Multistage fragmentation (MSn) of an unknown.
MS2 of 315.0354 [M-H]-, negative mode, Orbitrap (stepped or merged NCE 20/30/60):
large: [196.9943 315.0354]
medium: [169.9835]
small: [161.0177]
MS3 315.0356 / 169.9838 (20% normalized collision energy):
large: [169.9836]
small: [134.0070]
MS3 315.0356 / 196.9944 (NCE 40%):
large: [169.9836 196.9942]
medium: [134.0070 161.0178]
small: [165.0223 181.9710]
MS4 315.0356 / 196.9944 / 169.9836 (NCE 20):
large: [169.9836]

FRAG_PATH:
C16H12ClN2OS-, minus C9H7NO gives C7H5ClNS-
C16H12ClN2OS-, minus C8H6O gives C8H6ClN2S-, minus CHN gives C7H5ClNS-
Molecular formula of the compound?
C16H13ClN2OS
Which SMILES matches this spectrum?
Cc1cc2sc(NC(=O)Cc3ccccc3)nc2cc1Cl
